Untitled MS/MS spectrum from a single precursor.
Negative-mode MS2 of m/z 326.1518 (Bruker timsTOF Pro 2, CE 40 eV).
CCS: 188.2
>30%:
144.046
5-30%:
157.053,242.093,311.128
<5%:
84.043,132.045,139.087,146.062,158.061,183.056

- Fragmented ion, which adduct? [M-H]-
- State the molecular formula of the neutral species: C18H21N3O3
- What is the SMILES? COc1ccc2[nH]cc(CC(=O)N3CCN(C(=O)C4CC4)C3)c2c1
